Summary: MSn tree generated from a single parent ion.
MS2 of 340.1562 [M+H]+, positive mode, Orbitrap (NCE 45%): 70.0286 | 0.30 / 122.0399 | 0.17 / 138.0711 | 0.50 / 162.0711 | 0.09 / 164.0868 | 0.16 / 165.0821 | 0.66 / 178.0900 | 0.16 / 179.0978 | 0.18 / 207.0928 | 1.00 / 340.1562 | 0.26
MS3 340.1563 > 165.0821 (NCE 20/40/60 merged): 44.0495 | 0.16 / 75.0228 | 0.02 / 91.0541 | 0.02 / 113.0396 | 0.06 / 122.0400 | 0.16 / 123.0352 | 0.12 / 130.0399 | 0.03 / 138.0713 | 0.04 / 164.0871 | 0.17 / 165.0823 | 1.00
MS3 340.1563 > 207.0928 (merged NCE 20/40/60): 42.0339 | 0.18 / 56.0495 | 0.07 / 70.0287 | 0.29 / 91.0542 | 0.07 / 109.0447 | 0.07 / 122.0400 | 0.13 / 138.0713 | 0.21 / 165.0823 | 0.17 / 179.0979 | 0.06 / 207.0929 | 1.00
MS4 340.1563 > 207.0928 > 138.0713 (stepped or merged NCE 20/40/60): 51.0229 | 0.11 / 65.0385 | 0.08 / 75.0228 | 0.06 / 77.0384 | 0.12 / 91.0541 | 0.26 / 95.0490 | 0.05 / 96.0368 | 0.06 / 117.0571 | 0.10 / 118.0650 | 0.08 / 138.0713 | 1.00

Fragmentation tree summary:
C18H19FN5O+ -(C9H9N3O)-> C9H10FN2+
C18H19FN5O+ -(C7H7N3)-> C11H12FN2O+ -(C3H3NO)-> C8H9FN+
Formula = C18H18FN5O
Smiles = Cc1cn2nc(C(=O)N3CCN(c4ccccc4F)CC3)ccc2n1
